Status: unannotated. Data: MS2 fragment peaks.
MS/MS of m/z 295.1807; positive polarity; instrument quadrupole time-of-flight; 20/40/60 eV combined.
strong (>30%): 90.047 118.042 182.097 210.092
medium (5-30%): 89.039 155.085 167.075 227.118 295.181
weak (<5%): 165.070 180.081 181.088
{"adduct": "[M+H]+", "neutral_mass": "294.1732", "precursor_ion": "C19H23N2O+", "fragments": "210.092 C14H12NO+, 182.097 C13H12N+, 118.042 C8H6O+, 90.047 C7H6+, 89.039 C7H5+", "formula": "C19H22N2O", "rdbe": "10", "groups": "amide, secondary amine, benzene ring", "smiles": "c1cc(CNC2CCCC2)ccc1C(=O)Nc1ccccc1"}
